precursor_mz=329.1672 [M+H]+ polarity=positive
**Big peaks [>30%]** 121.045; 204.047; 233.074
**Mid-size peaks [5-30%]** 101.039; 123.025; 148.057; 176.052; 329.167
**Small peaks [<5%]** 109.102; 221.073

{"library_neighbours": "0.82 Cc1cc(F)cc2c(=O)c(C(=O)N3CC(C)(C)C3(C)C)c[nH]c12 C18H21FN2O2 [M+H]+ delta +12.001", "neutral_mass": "328.1587", "candidate_formulas": "C19H21FN2O2 (+3.7 ppm), C16H25ClF4 (+5.6 ppm), C11H25FN4O4S (+5.7 ppm), C17H29O2PS (-8.1 ppm), C12H26F2N4S2 (+9.8 ppm); 42 CHNOPSFCl formulas within 10 ppm", "formula": "C19H21FN2O2", "smiles": "CC1(C)CN(C(=O)Cc2coc(-c3ccc(F)cc3)n2)C1C1CC1", "name": "1-(2-cyclopropyl-3,3-dimethylazetidin-1-yl)-2-[2-(4-fluorophenyl)-1,3-oxazol-4-yl]ethan-1-one", "instrument": "Bruker timsTOF Pro 2", "collision_energy": "20/40/60 eV combined"}
